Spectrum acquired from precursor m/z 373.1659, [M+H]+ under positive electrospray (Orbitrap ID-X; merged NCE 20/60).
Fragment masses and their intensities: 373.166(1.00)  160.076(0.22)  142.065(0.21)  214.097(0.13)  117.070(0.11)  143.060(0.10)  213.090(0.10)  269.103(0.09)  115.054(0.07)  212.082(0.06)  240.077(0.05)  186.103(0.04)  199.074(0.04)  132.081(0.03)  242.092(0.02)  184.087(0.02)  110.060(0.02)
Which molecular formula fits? C22H20N4O2. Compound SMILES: Cc1ccc2nc3c(cc(C(=O)N4CCc5ccccc5C4)n3C)c(=O)n2c1.
